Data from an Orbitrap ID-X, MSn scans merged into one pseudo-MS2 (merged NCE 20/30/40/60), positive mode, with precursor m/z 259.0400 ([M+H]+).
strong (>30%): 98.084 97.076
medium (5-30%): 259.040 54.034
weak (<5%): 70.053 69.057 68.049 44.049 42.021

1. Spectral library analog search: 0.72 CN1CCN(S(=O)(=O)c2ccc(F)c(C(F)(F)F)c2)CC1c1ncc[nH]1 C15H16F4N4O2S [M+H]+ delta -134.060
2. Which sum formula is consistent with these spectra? C11H12Cl2N2O
3. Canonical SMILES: N1=C(C(C)Oc2c(Cl)cccc2Cl)NCC1
4. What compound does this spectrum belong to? Lofexidine
